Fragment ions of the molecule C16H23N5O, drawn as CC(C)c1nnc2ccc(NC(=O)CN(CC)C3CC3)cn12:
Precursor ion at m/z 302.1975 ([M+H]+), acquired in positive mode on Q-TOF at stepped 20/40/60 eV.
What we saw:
intense (over 30%): [98.097 [C6H12N+], 302.198 [C16H24N5O+]]
moderate (5 to 30%): [134.036, 177.114 [C9H13N4+], 203.093 [C10H11N4O+], 217.146]
faint (up to 5%): [100.113 [C6H14N+], 126.092 [C7H12NO+]]
